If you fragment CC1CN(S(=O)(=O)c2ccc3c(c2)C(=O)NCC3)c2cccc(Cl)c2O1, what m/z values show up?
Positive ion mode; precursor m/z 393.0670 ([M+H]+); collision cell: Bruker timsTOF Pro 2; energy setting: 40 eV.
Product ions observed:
118.0657,7 "C8H8N+"|126.9956,5|141.0110,4|142.0066,5 "C6H5ClNO+"|146.0610,25 "C9H8NO+"|147.0687,53|154.0063,100 "C7H5ClNO+"|154.0426,12 "C8H9ClN+"|165.0078,7|167.0146,8 "C8H7O2S+"|182.0377,74 "C9H9ClNO+"|183.0452,33|184.0426,6 "C8H10NO2S+"|194.0279,3 "C9H8NO2S+"|212.0379,7 "C9H10NO3S+"
CCS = 178.7
